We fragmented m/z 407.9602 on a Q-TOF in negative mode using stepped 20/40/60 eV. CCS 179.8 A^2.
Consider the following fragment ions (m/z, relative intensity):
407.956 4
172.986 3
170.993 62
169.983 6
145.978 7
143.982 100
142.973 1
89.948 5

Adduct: [M-H]-
Formula: C14H12BrN5OS2
Fragments: 169.983 C5H4N3S2-; 143.982 C4H4N2S2-
Smiles: Brc1ccccc1-c1nnc(CSc2nnc(NC3CC3)s2)o1
